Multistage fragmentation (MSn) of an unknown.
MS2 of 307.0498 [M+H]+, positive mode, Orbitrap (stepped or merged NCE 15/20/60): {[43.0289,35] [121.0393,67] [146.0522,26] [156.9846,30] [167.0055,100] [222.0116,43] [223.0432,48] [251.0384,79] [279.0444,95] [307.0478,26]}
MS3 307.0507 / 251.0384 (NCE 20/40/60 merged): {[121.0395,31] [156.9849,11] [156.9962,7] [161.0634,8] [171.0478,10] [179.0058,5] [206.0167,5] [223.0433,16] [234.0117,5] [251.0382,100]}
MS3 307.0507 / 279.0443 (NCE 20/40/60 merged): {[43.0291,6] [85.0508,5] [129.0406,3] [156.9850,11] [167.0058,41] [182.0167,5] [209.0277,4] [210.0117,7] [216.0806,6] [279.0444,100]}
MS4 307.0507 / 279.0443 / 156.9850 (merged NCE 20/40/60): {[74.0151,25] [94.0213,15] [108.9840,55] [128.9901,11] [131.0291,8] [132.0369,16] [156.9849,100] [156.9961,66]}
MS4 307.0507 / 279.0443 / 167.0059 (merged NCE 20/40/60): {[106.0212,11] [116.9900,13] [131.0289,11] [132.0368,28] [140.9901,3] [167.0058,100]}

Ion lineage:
C12H9ClFN6O+, minus N2 gives C12H9ClFN4O+, minus C3H4N4O gives C9H5ClF+
{"formula": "C12H8ClFN6O", "smiles": "Nc1nnnn1N=Cc1ccc(-c2ccc(F)c(Cl)c2)o1"}
